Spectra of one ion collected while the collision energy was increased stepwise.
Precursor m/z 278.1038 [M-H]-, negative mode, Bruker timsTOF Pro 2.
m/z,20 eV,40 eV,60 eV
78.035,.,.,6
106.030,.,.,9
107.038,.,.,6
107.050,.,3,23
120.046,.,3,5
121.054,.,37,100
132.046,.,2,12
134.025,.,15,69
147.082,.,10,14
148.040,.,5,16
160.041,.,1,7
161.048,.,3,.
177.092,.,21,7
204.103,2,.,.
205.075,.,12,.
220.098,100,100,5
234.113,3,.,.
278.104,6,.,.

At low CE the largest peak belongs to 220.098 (C12H14NO3-); by high CE, 121.054 (C7H7NO-) is largest.
{"fragments": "220.098 C12H14NO3-, 205.075 C11H11NO3-, 148.040 C8H6NO2-, 134.025 C7H4NO2-, 132.046 C8H6NO-, 121.054 C7H7NO-, 107.050 C7H7O-", "formula": "C14H17NO5", "name": "2-{3-methyl-4-[(2S)-oxolane-2-amido]phenoxy}acetic acid", "smiles": "Cc1cc(OCC(=O)O)ccc1NC(=O)C1CCCO1"}
